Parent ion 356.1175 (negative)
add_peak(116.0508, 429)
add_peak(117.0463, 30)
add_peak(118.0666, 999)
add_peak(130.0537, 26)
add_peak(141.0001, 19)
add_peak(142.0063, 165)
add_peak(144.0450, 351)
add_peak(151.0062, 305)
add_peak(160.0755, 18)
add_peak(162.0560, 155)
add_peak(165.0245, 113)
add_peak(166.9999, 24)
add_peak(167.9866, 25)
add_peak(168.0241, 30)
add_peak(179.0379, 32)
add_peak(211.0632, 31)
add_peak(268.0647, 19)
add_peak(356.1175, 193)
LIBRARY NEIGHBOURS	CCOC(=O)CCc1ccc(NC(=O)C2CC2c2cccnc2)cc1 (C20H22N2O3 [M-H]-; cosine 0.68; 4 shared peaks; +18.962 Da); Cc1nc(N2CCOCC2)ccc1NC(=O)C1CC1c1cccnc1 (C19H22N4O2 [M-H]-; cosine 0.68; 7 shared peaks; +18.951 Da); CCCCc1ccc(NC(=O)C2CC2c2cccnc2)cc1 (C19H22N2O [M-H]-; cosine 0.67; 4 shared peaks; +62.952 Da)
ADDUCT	[M-H]-
NEUTRAL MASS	357.1244
FORMULA	C19H20ClN3O2
SMILES	O=C(Nc1cccc(Cl)c1N1CCOCC1)C1CC1c1cccnc1
INSTRUMENT	Bruker timsTOF Pro 2
COLLISION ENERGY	40 eV
CCS	187.6
